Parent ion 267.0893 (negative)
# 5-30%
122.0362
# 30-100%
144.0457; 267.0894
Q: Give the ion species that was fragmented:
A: [M-H]-
Q: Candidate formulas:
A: C6H14ClFN8O (+1.0 ppm), C14H12N4O2 (+2.1 ppm), C11H13FN4O3 (-2.2 ppm), C13H17ClN2O2 (-4.8 ppm), C8H14F2N4O4 (-6.5 ppm); 21 CHNOPSFCl formulas within 10 ppm
Q: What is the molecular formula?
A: C14H12N4O2
Q: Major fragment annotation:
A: 144.0457 C9H6NO-; 122.0362 C5H4N3O-
Q: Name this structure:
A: 2-hydroxy-N-(1-methyl-1H-pyrazol-4-yl)quinoline-4-carboxamide
Q: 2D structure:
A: Oc1cc(C(=O)Nc2cnn(C)c2)c2ccccc2n1
Q: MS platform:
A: Bruker timsTOF Pro 2
Q: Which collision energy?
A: 20 eV
Q: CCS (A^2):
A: 164.1
